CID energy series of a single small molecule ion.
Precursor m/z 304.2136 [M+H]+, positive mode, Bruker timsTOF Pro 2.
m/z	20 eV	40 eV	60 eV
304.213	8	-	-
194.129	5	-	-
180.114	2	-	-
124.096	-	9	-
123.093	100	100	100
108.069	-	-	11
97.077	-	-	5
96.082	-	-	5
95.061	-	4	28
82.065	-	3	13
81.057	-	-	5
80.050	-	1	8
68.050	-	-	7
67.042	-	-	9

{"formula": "C16H25N5O", "smiles": "CCc1nn(C)cc1CNC1CCCOC1c1nccn1C"}
